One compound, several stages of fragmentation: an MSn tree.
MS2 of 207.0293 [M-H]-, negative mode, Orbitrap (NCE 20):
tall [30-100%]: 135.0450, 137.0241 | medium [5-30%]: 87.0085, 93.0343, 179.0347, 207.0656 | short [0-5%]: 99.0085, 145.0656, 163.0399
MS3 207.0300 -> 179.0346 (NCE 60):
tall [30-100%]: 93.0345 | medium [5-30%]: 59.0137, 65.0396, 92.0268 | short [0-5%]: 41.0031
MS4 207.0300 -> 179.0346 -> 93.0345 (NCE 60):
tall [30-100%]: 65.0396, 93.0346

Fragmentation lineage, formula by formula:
C10H7O5- -(CO)-> C9H7O4- -(C3H2O3)-> C6H5O-
FORMULA	C10H8O5
NP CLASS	Shikimates and Phenylpropanoids > Phenolic acids (C6-C1)
SMILES	C=C(Oc1cccc(C(=O)O)c1)C(=O)O
NAME	3-[(1-Carboxyvinyl)oxy]benzoic acid
MAIN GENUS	Streptomyces
